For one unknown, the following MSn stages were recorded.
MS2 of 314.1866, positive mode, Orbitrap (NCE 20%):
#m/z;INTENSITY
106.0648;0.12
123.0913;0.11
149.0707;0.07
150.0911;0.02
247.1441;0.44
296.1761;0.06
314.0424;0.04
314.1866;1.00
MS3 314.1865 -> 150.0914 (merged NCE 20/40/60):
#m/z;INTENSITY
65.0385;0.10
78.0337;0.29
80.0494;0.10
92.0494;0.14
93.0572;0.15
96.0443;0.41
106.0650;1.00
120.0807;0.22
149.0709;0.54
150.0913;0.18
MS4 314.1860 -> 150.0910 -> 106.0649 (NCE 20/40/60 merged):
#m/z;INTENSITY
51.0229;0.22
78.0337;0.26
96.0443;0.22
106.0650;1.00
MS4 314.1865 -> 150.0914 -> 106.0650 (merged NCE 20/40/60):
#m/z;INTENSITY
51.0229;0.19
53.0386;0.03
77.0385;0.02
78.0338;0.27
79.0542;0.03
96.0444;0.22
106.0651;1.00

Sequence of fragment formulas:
C18H24N3O2+ -(C9H12N2O)-> C9H12NO+ -(C2H4O)-> C7H8N+
C18H24N3O2+ -(C9H12N2O)-> C9H12NO+ -(C2H4O)-> C7H8N+
How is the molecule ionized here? [M+H]+. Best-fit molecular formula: C18H23N3O2. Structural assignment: O=C(CC1(n2cccc2)CCOCC1)NCCc1ccccn1. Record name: EiM08-39196.
